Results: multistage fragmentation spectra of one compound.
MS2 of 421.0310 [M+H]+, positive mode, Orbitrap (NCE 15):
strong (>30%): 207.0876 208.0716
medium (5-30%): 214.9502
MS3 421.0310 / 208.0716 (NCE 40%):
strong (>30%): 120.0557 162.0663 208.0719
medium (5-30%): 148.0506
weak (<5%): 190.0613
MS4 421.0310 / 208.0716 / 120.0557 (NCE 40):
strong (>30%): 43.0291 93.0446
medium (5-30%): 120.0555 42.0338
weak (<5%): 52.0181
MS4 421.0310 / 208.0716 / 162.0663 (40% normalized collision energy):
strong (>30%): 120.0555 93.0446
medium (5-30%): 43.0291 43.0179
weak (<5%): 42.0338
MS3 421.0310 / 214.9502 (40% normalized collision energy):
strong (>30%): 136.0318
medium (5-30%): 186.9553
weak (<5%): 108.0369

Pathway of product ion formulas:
C17H15BrFN4O3+, minus C9H10N4O2 gives C8H5BrFO+
Elemental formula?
C17H14BrFN4O3
Identify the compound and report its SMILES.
Cc1oc(-c2cnn(C)c2)nc1C(=O)NC1COc2cc(F)c(Br)cc21
